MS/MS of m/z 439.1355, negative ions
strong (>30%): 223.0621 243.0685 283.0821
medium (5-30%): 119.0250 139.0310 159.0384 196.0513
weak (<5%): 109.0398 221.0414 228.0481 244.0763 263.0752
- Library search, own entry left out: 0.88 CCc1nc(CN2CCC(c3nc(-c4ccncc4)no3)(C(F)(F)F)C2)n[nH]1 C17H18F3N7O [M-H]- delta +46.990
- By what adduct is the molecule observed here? [M+HCOO]-
- neutral_monoisotopic_mass: 394.1365
- Possible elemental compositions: C19H20F6O2 (+1.4 ppm), C17H17F3N6O2 (+2.0 ppm), C11H19F5N6O4 (-3.8 ppm); 153 CHNOPSFCl formulas within 10 ppm
- Top-ranked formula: C17H17F3N6O2
- Precursor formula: C18H18F3N6O4-
- Main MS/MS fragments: 283.0821 C12H10F3N4O-, 243.0685 C12H8FN4O-, 223.0621 C12H7N4O-
- Assign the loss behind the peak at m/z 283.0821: C6H8N2O3
- Proposed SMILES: N#CCCCNC(=O)N1CCC(c2nc(-c3ccccn3)no2)(C(F)(F)F)C1
- MS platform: Bruker timsTOF Pro 2
- Which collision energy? 40 eV
- CCS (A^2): 193.6
